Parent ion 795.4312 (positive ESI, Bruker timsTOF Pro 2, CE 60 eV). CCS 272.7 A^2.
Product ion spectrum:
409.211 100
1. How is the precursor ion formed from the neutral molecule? [2M+Na]+
2. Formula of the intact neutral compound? C22H30N2O4
3. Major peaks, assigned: 409.211 C22H30N2NaO4+
